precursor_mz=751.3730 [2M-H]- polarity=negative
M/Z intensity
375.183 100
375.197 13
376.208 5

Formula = C22H24N4O2
Fragments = 375.183 C22H23N4O2-
Instrument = Bruker timsTOF Pro 2
Collision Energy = 40 eV
Ccs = 275.7
